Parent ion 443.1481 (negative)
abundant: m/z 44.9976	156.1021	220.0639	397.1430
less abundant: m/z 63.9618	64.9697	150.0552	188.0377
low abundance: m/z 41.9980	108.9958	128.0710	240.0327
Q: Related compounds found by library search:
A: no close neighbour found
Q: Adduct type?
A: [M+HCOO]-
Q: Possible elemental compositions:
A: C21H23ClN4O2 (-2.7 ppm), C18H26N2O6S (-3.2 ppm), C17H32FO3PS2 (-3.9 ppm); 72 CHNOPSFCl formulas within 5 ppm
Q: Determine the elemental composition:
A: C18H26N2O6S
Q: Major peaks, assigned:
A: 397.1430 C18H25N2O6S-, 220.0639 C8H14NO4S-, 156.1021 C8H14NO2-, 64.9697 HO2S-, 44.9976 CHO2-
Q: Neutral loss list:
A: CH2O2 (formic acid from the adduct) to 397.1430
Q: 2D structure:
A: CCOC(=O)C1CCN(S(=O)(=O)CCNC(=O)c2ccc(OC)cc2)CC1
Q: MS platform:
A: Orbitrap ID-X
Q: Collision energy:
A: NCE 15/20/60 merged
